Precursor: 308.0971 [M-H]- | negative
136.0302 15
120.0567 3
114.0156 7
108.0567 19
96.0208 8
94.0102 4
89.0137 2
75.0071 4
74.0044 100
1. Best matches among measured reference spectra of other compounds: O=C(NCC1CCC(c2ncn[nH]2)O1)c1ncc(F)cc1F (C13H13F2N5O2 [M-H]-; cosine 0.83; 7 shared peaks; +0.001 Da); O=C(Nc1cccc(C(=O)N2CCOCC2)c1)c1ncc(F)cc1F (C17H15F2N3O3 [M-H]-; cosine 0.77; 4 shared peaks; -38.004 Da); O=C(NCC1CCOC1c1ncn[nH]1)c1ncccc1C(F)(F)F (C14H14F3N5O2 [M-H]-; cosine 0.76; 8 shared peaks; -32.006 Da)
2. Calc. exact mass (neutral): 309.1037
3. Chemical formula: C13H13F2N5O2
4. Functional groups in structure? amide, pyridine, aryl fluoride
5. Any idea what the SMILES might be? O=C(NCC1CCOC1c1ncn[nH]1)c1ncc(F)cc1F
6. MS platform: Bruker timsTOF Pro 2
7. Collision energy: 60 eV
8. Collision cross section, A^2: 167.8
